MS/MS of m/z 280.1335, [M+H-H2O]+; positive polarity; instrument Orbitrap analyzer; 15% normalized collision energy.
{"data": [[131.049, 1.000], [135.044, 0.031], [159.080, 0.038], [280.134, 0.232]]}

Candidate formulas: C18H19NO3 (+1.0 ppm), C12H25Cl2N3O (-2.3 ppm), C15H20FNO4 (-2.9 ppm), C10H23N3O5S (+3.2 ppm); 13 CHNOPSFCl formulas within 5 ppm. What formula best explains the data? C18H19NO3. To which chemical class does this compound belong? Cinnamic acid amides. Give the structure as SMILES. COc1ccc(C(O)CNC(=O)C=Cc2ccccc2)cc1. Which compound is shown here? (-)-aegeline. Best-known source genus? Aegle.
